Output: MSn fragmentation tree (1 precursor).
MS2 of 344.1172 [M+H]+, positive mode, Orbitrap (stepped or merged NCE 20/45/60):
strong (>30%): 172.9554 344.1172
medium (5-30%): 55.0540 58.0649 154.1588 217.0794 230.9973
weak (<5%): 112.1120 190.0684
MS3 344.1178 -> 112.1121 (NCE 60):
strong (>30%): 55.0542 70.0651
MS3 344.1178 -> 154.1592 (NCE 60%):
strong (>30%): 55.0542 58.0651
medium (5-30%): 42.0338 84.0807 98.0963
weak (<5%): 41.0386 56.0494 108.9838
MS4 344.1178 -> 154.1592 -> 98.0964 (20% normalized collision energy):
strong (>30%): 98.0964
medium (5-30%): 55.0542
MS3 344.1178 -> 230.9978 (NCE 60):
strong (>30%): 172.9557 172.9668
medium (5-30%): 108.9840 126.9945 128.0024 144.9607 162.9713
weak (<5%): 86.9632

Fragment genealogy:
C17H24Cl2NO2+ -(C10H10Cl2O2)-> C7H14N+
C17H24Cl2NO2+ -(C7H4Cl2O2)-> C10H20N+ -(C4H8)-> C6H12N+
C17H24Cl2NO2+ -(C7H15N)-> C10H9Cl2O2+
1. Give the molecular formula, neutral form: C17H23Cl2NO2
2. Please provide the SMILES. c1(Cl)cc(Cl)ccc1C(=O)OC(C)CN1C(C)CCCC1C
